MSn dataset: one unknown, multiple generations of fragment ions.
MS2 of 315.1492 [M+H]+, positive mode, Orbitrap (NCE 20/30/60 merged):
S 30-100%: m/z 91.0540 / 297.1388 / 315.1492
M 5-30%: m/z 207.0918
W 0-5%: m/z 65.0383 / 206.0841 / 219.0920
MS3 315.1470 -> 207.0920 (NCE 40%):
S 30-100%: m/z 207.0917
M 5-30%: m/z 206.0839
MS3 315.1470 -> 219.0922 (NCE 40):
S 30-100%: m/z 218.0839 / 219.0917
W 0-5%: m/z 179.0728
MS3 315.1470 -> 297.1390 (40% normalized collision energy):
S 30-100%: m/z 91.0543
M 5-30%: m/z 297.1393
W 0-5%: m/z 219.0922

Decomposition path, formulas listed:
C21H19N2O+ -(C7H8O)-> C14H11N2+
C21H19N2O+ -(C6H8O)-> C15H11N2+
C21H19N2O+ -(H2O)-> C21H17N2+
formula: C21H18N2O
smiles: OC(c1ccccc1)c1nc2ccccc2n1Cc1ccccc1
